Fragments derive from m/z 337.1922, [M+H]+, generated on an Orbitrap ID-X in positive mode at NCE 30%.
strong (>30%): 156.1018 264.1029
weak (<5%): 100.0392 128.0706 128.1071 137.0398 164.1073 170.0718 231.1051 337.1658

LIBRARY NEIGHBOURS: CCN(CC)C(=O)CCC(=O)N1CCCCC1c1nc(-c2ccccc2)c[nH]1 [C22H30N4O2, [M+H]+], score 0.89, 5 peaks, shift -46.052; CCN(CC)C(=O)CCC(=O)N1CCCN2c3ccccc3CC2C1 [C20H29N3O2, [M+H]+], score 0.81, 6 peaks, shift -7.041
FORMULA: C18H25FN2O3
SMILES: CCN(CC)C(=O)CCC(=O)N1CCC(Oc2cccc(F)c2)C1
